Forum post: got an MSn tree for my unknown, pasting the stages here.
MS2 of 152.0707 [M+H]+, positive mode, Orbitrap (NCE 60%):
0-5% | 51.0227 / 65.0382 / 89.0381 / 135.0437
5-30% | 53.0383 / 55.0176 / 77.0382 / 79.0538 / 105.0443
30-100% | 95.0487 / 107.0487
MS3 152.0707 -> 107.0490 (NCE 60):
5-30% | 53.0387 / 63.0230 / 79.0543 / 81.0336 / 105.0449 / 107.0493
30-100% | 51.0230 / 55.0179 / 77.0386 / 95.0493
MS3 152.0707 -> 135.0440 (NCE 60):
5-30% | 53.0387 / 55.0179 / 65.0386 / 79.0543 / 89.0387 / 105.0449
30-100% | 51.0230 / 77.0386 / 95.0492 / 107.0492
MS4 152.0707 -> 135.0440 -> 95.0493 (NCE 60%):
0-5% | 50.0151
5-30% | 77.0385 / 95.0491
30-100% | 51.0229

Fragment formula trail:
C8H10NO2+ -(CH3NO)-> C7H7O+
C8H10NO2+ -(H3N)-> C8H7O2+ -(C2O)-> C6H7O+
What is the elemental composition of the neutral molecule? C8H9NO2. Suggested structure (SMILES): c1cc(C(=O)O)ccc1CN. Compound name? 4-(Aminomethyl)benzoic acid.
